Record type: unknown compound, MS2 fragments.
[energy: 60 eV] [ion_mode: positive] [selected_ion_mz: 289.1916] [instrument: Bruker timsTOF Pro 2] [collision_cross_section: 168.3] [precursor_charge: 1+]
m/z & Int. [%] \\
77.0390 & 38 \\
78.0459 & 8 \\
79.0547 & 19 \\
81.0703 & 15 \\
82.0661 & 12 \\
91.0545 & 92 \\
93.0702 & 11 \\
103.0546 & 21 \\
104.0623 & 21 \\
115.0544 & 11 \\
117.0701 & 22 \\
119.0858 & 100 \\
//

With [M+H]+ as the ion type, we get M = 289.1916 - 1.0073 = 288.1843.
Formula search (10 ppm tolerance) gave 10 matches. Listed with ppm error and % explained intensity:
C10H24N8S -0.5 ppm, 80%
C17H24N2O2 +1.9 ppm, 95%
C10H21FN8O +7.2 ppm, 80%
Note: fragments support C17H24N2O2 best. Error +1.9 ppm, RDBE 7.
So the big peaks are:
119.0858 C9H11+, loss of C8H14N2O2
117.0701 C9H9+, loss of C8H16N2O2
104.0623 C8H8+, loss of C9H17N2O2
103.0546 C8H7+, loss of C9H18N2O2
91.0545 C7H7+, loss of C10H18N2O2; benzyl/tropylium
79.0547 C6H7+, loss of C11H18N2O2
77.0390 C6H5+, loss of C11H20N2O2; phenyl
These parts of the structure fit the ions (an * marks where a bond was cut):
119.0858 *Cc1ccc(C)cc1C
117.0701 *Cc1ccc(C)cc1C
104.0623 *c1ccc(C)cc1C
103.0546 *c1ccc(C)cc1C
The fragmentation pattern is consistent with Cc1ccc(CNC(=O)NC2CC23CCOCC3)c(C)c1, formula C17H24N2O2.
